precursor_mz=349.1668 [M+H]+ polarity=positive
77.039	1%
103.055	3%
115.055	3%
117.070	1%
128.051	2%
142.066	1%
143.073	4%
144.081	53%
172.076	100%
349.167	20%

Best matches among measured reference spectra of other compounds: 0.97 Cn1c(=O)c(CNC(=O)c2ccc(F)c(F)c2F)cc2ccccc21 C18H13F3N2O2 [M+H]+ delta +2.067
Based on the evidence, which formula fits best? C20H20N4O2
Fragment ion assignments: 172.076 C11H10NO+; 144.081 C10H10N+; 143.073 C10H9N+
functional_groups: nitrile; benzene ring; pyridine
Inferred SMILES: CCc1nn(Cc2cc3ccccc3n(C)c2=O)c(=O)c(C#N)c1CC
Which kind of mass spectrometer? Bruker timsTOF Pro 2
Energy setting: 20/40/60 eV combined
CCS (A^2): 185.5
